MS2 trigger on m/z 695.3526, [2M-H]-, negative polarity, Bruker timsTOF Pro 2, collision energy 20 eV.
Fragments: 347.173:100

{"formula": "C17H24N4O4", "precursor_ion": "C34H47N8O8-"}
